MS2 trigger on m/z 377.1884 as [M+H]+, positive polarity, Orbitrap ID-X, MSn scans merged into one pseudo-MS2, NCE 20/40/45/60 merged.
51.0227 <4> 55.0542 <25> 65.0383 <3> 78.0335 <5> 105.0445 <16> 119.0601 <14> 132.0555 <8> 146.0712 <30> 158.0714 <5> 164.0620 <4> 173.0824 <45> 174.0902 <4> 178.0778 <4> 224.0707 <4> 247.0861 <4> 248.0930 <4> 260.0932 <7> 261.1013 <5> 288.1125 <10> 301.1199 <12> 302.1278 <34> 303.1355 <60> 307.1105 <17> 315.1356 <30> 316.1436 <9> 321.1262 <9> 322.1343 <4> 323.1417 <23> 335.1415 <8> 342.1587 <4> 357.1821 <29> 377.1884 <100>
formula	C21H21FN6
rdbe	14
smiles	Cc1c(F)c(Nc2ccc(-c3cn(C)cn3)cn2)cc2c1ncn2CC1CC1
